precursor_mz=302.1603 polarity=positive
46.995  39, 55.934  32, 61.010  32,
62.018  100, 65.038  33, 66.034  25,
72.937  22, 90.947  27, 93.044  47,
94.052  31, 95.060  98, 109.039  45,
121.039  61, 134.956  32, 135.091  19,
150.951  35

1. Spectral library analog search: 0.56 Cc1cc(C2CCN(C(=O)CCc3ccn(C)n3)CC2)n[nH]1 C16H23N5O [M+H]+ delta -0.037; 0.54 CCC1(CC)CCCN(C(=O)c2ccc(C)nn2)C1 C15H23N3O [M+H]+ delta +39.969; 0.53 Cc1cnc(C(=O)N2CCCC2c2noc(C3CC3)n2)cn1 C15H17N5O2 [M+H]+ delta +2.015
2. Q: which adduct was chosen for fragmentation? [M+H]+
3. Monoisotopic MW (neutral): 301.1539
4. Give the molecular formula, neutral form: C15H19N5O2
5. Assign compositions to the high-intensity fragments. 121.039 C6H5N2O+, 109.039 C5H5N2O+, 95.060 C5H7N2+, 93.044 C5H5N2+, 65.038 C5H5+
6. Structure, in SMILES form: Cc1nnccc1C(=O)NCC1(c2cnn(C)c2)CCCO1
7. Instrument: Orbitrap ID-X
8. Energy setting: 60% (normalized)
